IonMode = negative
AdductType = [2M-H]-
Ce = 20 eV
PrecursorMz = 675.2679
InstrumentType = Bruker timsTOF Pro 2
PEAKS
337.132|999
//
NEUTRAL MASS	338.1379
FORMULA	C18H18N4O3
FRAGMENTS	337.132 C18H17N4O3-
